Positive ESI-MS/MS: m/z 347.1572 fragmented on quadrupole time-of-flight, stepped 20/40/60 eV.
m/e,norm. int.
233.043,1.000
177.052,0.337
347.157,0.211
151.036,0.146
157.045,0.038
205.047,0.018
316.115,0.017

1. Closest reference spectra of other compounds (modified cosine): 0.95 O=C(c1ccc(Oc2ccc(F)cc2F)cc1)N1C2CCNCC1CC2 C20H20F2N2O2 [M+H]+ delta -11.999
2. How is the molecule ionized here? [M+H]+
3. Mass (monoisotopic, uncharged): 346.1493
4. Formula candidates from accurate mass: C19H20F2N2O2 (+1.8 ppm), C9H21F3N8OS (-3.4 ppm), C11H28Cl2N6S (+7.5 ppm), C13H25ClF2N2O4 (+8.2 ppm), C18H22N2O5 (-8.5 ppm); 67 CHNOPSFCl formulas within 10 ppm
5. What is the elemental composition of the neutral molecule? C19H20F2N2O2
6. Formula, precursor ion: C19H21F2N2O2+
7. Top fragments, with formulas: 233.043 C13H7F2O2+; 177.052 C11H7F2+; 157.045 C11H6F+
8. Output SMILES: CNC1CCN(C(=O)c2ccc(Oc3ccc(F)cc3F)cc2)CC1
9. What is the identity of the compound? 1-[4-(2,4-difluorophenoxy)benzoyl]-N-methylpiperidin-4-amine
